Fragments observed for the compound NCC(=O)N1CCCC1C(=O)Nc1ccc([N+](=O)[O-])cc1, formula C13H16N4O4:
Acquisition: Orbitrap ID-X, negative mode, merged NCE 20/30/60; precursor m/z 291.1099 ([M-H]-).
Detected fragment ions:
45.993:5 107.037:4 137.035:69 234.088:100 291.109:50
